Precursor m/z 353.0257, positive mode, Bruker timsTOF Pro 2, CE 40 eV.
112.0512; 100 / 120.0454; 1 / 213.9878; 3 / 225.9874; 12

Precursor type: [M+H]+. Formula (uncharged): C13H13BrN4O3. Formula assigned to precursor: C13H14BrN4O3+. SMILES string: Cn1cnn(CC(=O)N2CCOc3c(Br)cccc32)c1=O.
